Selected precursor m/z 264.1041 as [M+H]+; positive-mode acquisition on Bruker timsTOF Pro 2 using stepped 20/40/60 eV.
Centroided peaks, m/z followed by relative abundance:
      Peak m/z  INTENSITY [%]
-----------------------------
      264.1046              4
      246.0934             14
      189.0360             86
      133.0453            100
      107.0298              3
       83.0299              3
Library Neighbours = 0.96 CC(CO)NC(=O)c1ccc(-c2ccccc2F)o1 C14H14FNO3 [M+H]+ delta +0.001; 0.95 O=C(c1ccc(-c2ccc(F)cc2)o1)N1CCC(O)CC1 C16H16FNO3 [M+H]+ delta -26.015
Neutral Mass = 263.0958
Candidate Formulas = C11H15F2NO4 (-0.3 ppm), C14H14FNO3 (+4.0 ppm), C11H19Cl2N3 (+4.6 ppm); 20 CHNOPSFCl formulas within 10 ppm
Formula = C14H14FNO3
Fragments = 246.0934 C14H13FNO2+, 189.0360 C11H6FO2+, 133.0453 C9H6F+
Smiles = CC(O)CNC(=O)c1ccc(-c2ccccc2F)o1
